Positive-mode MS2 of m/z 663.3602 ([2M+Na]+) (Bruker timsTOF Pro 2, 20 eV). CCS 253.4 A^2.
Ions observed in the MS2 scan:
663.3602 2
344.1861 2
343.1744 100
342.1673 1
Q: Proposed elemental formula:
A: C16H24N4O3
